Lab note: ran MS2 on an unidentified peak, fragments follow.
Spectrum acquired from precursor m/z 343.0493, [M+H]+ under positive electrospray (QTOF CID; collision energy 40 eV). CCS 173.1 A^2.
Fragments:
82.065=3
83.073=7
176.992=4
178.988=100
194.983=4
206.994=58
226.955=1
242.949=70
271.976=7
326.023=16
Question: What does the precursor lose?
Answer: H3N (ammonia) to 326.023
Question: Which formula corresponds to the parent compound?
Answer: C12H14ClF3N2O2S
Question: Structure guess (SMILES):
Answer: NC1CCN(S(=O)(=O)c2ccc(C(F)(F)F)cc2Cl)CC1
Question: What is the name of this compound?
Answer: 1-[2-chloro-4-(trifluoromethyl)benzenesulfonyl]piperidin-4-amine
